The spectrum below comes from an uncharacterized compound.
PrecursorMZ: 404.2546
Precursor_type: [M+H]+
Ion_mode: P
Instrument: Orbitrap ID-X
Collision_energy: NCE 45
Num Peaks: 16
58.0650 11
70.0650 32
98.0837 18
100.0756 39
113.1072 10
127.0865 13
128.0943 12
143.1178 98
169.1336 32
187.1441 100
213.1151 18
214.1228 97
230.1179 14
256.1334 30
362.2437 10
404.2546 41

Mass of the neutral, [M+H]+ basis: 404.2546 - 1.0073 = 403.2473 Da
5 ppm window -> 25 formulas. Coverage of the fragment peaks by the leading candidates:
C13H35FN7O4P +0.3 ppm, 88%
C22H33N3O4 +0.5 ppm, 100%
C12H31F2N9O4 +1.5 ppm, 88%
Selected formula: C22H33N3O4 (error +0.5 ppm, RDBE 8).
What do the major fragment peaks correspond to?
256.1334 C16H18NO2+, loss of C6H16N2O2
214.1228 C14H16NO+, loss of C8H18N2O3
213.1151 C14H15NO+, loss of C8H19N2O3
187.1441 C9H19N2O2+, loss of C13H15NO2
169.1336 C9H17N2O+, loss of C13H17NO3
143.1178 C7H15N2O+, loss of C15H19NO3
100.0756 C5H10NO+, loss of C17H24N2O3
98.0837 C5H10N2+, loss of C17H24NO4
70.0650 C4H8N+, loss of C18H26N2O4
Fragment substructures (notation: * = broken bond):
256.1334 *CC(*)COc1ccc2c(c1)c(C(C)=O)c(C)n2CC
187.1441 *CC(O)CN1CCN(CCO)CC1
143.1178 *CN1CCN(CCO)CC1
Taken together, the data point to CCn1c(C)c(C(C)=O)c2cc(OCC(O)CN3CCN(CCO)CC3)ccc21 (C22H33N3O4).
